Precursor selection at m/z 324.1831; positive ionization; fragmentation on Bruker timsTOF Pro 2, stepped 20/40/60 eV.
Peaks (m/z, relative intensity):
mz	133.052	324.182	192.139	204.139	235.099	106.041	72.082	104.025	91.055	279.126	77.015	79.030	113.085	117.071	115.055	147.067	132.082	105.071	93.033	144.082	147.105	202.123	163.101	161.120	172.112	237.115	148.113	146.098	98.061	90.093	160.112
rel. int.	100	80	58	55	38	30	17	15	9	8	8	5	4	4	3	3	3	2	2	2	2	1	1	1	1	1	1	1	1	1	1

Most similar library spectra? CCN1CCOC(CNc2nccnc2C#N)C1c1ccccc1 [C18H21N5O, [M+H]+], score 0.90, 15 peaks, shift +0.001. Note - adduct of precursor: [M+H]+. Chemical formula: C18H21N5O. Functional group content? tertiary amine, nitrile, benzene ring, morpholine. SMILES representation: c1nc(NCC2OCCN(CC)C2c2ccccc2)cnc1C#N.
